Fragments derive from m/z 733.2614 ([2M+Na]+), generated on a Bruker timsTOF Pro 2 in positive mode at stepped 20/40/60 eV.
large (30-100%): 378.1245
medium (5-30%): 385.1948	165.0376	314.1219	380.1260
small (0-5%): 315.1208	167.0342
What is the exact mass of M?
355.1354
Deduce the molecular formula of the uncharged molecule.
C19H21N3O2S
Unsaturation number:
11
